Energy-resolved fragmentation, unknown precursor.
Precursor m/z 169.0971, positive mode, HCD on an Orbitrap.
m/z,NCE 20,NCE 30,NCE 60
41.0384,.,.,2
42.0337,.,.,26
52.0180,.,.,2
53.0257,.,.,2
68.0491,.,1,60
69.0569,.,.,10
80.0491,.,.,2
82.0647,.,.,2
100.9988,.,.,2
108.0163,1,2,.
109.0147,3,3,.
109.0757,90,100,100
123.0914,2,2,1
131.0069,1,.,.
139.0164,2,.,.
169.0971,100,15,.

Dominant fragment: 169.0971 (C8H13N2O2+) at low energy, 109.0757 (C6H9N2+) at high energy.
Selected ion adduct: [M+H]+
Major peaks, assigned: 109.0757 C6H9N2+
State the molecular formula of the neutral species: C8H12N2O2
Annotated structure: C(CC(=O)O)c1c(C)n[nH]c1C
